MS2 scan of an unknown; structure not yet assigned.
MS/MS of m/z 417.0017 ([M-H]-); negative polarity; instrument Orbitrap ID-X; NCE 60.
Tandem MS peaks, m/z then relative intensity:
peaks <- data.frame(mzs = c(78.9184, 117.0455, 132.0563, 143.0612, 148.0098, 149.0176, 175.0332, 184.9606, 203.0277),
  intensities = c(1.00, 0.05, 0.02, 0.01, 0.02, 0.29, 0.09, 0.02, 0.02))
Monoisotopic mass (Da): 418.0099. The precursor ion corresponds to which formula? C17H14BrN4O2S-. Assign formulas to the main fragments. 175.0332 C9H7N2S-, 149.0176 C7H5N2S-, 117.0455 C7H5N2-, 78.9184 Br-. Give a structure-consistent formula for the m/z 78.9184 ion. Br-. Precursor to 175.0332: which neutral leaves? C8H7BrN2O2. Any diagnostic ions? 78.9184 = bromide. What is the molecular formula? C17H15BrN4O2S. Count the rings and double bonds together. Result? 12. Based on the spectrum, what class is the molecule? Organoheterocyclic compounds > Benzimidazoles. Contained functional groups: amide, phenol, thioether, benzene ring, imidazole, aryl bromide. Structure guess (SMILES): CC(Sc1nc2ccccc2[nH]1)C(=O)NN=Cc1cc(Br)ccc1O. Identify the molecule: KH7.
